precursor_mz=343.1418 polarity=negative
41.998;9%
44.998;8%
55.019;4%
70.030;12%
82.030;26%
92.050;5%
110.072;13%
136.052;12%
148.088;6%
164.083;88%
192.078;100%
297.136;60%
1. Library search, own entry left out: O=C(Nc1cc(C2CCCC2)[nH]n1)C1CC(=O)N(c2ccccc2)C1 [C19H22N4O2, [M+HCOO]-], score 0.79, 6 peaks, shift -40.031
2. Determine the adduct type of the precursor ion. [M+HCOO]-
3. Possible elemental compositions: C10H24Cl2N6 (-1.2 ppm), C16H18N4O2 (+2.1 ppm), C13H22ClF3N2 (+4.1 ppm); 15 CHNOPSFCl formulas within 5 ppm
4. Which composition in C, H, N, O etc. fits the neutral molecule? C16H18N4O2
5. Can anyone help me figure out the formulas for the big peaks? 297.136 C16H17N4O2-; 192.078 C9H10N3O2-; 164.083 C8H10N3O-
6. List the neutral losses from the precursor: CH2O2 (formic acid from the adduct) to 297.136
7. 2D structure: Cc1n[nH]c(C)c1NC(=O)C1CC(=O)N(c2ccccc2)C1
8. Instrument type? Orbitrap ID-X, MSn scans merged into one pseudo-MS2
9. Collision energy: stepped or merged NCE 15/20/40/60
